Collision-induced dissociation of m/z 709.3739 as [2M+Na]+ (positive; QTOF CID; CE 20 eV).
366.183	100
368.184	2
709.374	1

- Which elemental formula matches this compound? C16H29N3O3S
